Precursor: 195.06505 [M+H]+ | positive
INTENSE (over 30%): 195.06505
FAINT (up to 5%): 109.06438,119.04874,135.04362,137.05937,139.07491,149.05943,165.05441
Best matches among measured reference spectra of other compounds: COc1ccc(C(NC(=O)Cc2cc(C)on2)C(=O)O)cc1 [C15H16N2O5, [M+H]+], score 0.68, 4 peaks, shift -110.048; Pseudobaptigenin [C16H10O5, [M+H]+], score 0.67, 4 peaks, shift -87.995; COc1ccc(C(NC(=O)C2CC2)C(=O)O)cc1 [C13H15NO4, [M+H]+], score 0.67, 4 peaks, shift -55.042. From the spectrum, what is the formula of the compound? C10H10O4. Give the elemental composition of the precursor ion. C10H11O4+. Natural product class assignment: Polyketides; Cyclic polyketides. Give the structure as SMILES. COc1cc2c(c(OC)c1)C(=O)OC2. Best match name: 5,7-Dimethoxyphthalide. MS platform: Orbitrap ID-X. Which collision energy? 20% (normalized).
